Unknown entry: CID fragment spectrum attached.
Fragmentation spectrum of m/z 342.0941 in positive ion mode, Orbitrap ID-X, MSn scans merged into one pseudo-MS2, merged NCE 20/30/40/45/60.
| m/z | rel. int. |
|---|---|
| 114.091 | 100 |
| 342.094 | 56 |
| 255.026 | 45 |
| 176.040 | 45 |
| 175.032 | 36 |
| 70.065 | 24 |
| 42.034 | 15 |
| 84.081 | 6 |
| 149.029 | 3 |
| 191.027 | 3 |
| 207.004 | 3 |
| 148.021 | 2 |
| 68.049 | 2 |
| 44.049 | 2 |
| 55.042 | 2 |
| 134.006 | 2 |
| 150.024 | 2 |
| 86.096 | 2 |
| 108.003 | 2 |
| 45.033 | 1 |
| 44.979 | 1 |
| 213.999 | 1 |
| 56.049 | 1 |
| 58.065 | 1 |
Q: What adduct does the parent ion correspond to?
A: [M+H]+
Q: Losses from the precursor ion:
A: C4H9NO (morpholine) to 255.026
Q: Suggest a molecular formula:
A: C14H19N3O3S2
Q: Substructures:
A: sulfone; tertiary amine; benzene ring; morpholine; thiazole
Q: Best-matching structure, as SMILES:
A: CS(=O)(=O)c1cccc2sc(NCCN3CCOCC3)nc12
